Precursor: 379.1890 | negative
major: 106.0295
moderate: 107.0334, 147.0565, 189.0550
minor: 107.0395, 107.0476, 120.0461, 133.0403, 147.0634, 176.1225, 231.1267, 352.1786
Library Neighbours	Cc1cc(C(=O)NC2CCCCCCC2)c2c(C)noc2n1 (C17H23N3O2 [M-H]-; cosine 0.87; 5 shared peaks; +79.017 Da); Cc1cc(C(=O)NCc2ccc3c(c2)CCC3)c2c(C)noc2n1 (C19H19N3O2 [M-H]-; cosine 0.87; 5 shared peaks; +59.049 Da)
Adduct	[M-H]-
Formula	C20H24N6O2
Smiles	Cc1cc(C(=O)NCc2ccc(N3CCN(C)CC3)nc2)c2c(C)noc2n1
Name	3,6-dimethyl-N-{[6-(4-methylpiperazin-1-yl)pyridin-3-yl]methyl}-[1,2]oxazolo[5,4-b]pyridine-4-carboxamide
Instrument	Bruker timsTOF Pro 2
Collision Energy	40 eV
Ccs	204.4
